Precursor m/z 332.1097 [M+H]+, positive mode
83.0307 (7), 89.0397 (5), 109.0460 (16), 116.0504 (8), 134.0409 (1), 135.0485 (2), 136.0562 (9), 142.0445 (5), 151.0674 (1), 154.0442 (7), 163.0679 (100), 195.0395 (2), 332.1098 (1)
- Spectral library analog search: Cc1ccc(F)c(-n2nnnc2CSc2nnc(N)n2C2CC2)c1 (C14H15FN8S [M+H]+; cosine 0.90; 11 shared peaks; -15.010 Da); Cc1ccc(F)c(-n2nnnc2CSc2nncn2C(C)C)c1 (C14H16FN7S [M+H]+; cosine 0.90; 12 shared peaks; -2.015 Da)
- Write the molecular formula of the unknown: C14H14FN7S
- Can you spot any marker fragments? 109.0460 = fluorobenzyl
- Structure, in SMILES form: Cc1ccc(F)c(-n2nnnc2CSc2nncn2C2CC2)c1
- Proper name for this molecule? 5-{[(4-cyclopropyl-4H-1,2,4-triazol-3-yl)sulfanyl]methyl}-1-(2-fluoro-5-methylphenyl)-1H-1,2,3,4-tetrazole
- MS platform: Bruker timsTOF Pro 2
- Collision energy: stepped 20/40/60 eV
- CCS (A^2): 176.4
